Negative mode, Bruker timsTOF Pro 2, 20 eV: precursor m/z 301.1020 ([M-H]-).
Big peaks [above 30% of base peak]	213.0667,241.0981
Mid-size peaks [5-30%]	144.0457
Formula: C16H18N2O2S
Smiles: CCCC1SCCN1C(=O)c1cc2ccccc2c(=O)[nH]1
